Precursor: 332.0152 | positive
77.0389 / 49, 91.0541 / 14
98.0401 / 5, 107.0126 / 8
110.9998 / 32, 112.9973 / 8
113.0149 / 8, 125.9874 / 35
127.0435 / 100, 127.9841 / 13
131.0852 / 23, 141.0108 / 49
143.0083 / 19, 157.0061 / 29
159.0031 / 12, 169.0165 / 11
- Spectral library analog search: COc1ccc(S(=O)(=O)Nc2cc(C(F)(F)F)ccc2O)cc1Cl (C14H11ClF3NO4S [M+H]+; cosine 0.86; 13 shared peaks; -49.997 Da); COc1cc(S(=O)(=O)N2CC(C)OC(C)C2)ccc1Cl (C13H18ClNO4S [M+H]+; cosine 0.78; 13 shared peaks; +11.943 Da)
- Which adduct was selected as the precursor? [M+H]+
- Neutral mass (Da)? 331.0081
- Formula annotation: C13H11ClFNO4S
- Calculated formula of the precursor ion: C13H12ClFNO4S+
- Fragment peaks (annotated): 113.0149 C6H6Cl+; 110.9998 C6H4Cl+; 98.0401 C5H5FN+; 91.0541 C7H7+; 77.0389 C6H5+
- Deduced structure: Oc1cccc(F)c1NS(=O)(=O)c1ccc(OC)c(Cl)c1
- Instrument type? Bruker timsTOF Pro 2
- Which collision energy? 40 eV
- Collision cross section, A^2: 172.1
